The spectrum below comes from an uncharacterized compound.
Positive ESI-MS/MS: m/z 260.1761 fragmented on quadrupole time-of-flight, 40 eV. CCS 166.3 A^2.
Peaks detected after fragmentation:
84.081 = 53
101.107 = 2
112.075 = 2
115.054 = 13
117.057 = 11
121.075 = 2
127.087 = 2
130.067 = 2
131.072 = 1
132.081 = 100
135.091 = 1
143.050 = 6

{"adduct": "[M+H]+", "formula": "C15H21N3O", "smiles": "NC1CCCN(C(=O)C2(N)Cc3ccccc3C2)C1"}
